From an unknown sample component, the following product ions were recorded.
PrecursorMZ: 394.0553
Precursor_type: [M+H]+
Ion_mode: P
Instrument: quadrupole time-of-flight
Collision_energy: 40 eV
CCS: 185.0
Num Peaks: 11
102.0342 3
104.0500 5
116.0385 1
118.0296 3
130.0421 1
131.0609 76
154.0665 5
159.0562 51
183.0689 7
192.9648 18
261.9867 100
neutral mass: 393.0477
precursor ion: C20H17BrN3O+
fragments: 261.9867 C12H9BrNO+, 183.0689 C12H9NO+, 159.0562 C9H7N2O+, 154.0665 C11H8N+, 131.0609 C8H7N2+
formula: C20H16BrN3O
groups: amide, nitrile, benzene ring, aryl bromide
smiles: CN(C(=O)c1ccc(-c2ccccc2Br)n1C)c1cccc(C#N)c1
